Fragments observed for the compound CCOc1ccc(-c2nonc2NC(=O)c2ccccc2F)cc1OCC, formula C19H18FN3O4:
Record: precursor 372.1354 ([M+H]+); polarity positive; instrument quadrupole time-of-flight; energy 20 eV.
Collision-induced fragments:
<pre>
(123.0243; 23) = C7H4FO+
(191.0945; 19)
(203.0942; 2)
(232.1084; 4) = C12H14N3O2+
(313.0991; 18)
(342.1380; 100)
(372.1347; 10) = C19H19FN3O4+
</pre>
CCS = 187.8
